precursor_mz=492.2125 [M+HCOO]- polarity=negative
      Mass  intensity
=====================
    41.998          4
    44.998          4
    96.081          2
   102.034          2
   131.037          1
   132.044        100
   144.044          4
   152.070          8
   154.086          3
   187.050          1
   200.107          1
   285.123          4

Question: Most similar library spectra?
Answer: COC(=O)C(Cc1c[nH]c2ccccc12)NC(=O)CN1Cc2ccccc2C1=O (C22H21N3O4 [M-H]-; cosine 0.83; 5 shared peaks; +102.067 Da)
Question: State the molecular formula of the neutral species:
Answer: C26H29N3O4
Question: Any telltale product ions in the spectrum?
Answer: 41.998 = cyanate
Question: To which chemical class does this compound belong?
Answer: Organic acids and derivatives > Carboxylic acids and derivatives
Question: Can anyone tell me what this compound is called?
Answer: EiM08-03966
Question: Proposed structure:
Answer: C(=O)(NC(Cc1c[nH]c2ccccc12)C(=O)OC)C(CC(C)C)N1Cc2ccccc2C1=O
Question: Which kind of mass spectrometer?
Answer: Orbitrap ID-X
Question: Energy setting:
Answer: NCE 60%
